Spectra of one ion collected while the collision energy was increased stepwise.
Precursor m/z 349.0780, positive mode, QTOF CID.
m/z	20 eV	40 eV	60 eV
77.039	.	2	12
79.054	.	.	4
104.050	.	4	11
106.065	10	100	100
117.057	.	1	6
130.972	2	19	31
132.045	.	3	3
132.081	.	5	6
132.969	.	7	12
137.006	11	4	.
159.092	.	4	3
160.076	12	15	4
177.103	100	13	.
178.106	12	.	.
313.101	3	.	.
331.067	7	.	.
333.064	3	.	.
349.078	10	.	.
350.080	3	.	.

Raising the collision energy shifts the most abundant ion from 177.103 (C10H13N2O+) to 106.065 (C7H8N+).
Adduct: [M+H]+
Fragments: 177.103 C10H13N2O+, 160.076 C10H10NO+, 137.006 C7H5OS+, 130.972 C5H4ClS+, 106.065 C7H8N+, 104.050 C7H6N+, 77.039 C6H5+
Formula: C17H17ClN2O2S
Smiles: O=C(CCc1ccc(Cl)s1)NC1CCN(c2ccccc2)C1=O
